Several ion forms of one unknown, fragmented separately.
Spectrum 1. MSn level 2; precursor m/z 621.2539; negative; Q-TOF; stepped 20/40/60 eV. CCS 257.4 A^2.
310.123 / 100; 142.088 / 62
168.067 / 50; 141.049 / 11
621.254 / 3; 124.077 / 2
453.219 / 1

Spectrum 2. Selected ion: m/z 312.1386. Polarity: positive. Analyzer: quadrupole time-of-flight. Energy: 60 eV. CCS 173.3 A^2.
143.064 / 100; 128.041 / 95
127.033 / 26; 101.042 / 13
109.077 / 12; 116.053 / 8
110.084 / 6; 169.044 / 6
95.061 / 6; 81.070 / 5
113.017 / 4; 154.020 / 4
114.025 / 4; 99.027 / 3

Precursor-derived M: 311.1306 from 621.2539 as [2M-H]-; 311.1313 from 312.1386 as [M+H]+.
{"formula": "C14H21N3O3S", "fragments": "from the [2M-H]- precursor, 310.123 C14H20N3O3S-, 168.067 C8H10NO3-, 142.088 C7H12NO2-, 141.049 C6H9N2S-", "smiles": "CCc1nc(NC(=O)NC2CCC(C(=O)O)CC2)sc1C"}
